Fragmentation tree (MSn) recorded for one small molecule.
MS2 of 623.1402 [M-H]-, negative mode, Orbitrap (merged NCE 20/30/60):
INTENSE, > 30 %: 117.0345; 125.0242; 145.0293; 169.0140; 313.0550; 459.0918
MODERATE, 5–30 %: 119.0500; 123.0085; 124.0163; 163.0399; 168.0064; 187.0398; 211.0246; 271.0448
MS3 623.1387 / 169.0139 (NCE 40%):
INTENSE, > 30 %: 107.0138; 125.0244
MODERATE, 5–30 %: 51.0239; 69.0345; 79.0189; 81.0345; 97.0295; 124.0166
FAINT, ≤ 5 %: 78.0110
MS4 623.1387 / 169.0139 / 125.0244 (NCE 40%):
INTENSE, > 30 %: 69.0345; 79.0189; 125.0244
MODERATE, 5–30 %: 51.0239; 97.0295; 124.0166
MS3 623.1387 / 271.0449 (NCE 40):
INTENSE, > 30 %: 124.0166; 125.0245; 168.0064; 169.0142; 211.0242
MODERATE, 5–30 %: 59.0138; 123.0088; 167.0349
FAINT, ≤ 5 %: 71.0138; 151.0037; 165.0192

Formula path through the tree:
C31H27O14-, minus C24H22O9 gives C7H5O5-, minus CO2 gives C6H5O3-
C31H27O14-, minus C20H16O6 gives C11H11O8-
Q: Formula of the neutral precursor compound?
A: C31H28O14
Q: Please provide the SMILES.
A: O=C(C=Cc1ccc(O)cc1)OCC1OC(OC(=O)c2cc(O)c(O)c(O)c2)C(OC(=O)C=Cc2ccc(O)cc2)C(O)C1O
